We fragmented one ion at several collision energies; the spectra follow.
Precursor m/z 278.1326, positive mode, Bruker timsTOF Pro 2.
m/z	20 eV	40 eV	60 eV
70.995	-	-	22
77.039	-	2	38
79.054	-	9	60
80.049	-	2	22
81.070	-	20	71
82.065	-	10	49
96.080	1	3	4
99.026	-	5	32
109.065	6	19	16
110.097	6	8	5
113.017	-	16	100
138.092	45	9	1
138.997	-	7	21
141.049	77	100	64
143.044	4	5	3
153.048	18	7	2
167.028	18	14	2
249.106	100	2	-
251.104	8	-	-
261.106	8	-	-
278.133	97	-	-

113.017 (C4H5N2S+) becomes the base peak at high energy, while 249.106 (C13H17N2OS+) holds that role at low energy.
Determine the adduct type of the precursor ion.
[M+H]+
Annotate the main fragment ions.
249.106 C13H17N2OS+, 167.028 C7H7N2OS+, 153.048 C7H9N2S+, 141.049 C6H9N2S+, 138.997 C5H3N2OS+, 138.092 C8H12NO+, 113.017 C4H5N2S+, 109.065 C7H9O+
Formula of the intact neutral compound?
C14H19N3OS
Write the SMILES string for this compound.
O=C(Nc1nc(C2CC2)cs1)C1CC12CCNCC2
Known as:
N-(4-cyclopropyl-1,3-thiazol-2-yl)-6-azaspiro[2.5]octane-1-carboxamide
